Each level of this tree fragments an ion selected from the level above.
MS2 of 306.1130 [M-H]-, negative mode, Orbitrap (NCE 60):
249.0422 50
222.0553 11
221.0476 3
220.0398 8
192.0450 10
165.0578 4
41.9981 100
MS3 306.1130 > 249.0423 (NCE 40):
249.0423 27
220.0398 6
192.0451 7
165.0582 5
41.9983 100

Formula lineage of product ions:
C19H16NO3- -(C4H9)-> C15H7NO3-
- Identify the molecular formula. C19H17NO3
- Any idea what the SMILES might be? CC(C)(C)C(=O)Nc1ccc2c(c1)C(=O)C(=O)c1ccccc1-2
